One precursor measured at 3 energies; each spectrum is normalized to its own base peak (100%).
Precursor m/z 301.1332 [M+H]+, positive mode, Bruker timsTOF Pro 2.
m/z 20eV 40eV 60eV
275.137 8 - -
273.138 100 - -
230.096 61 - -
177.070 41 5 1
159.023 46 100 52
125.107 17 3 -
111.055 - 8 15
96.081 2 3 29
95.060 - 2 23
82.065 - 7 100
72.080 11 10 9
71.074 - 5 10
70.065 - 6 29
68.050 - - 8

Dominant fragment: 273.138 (C11H21N4O2S+) at low energy, 82.065 (C5H8N+) at high energy.
1. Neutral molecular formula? C12H20N4O3S
2. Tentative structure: CCC1C(=O)NCCCN1S(=O)(=O)c1c(C)n[nH]c1C
